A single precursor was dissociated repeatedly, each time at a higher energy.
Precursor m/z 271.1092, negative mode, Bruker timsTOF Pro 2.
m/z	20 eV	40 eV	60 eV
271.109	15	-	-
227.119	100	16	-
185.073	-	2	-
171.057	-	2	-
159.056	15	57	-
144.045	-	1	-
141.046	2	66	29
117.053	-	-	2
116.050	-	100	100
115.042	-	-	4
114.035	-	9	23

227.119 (C14H15N2O-) dominates at low energy and 116.050 (C8H6N-) at high energy.
What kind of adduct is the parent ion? [M-H]-
MS2 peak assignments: 227.119 C14H15N2O-; 159.056 C9H7N2O-; 141.046 C9H5N2-; 116.050 C8H6N-; 114.035 C8H4N-
What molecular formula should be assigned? C15H16N2O3
Q: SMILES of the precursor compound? O=C(O)CC1CCCN1C(=O)c1cccc2cc[nH]c12
